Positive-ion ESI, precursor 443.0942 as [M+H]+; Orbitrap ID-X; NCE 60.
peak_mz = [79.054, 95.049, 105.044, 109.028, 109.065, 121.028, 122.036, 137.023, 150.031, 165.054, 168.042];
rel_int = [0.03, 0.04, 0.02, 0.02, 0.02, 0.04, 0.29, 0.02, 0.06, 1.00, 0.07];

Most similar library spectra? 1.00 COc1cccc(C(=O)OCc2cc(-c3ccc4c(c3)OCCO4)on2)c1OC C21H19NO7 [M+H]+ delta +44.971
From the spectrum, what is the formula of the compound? C21H19ClN4O3S
Identify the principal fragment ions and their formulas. 165.054 C9H9O3+; 121.028 C7H5O2+; 95.049 C6H7O+
Neutral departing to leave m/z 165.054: C12H11ClN4S
What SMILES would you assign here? COc1cccc(C(=O)N(CCn2cccn2)c2nc3c(Cl)cccc3s2)c1OC
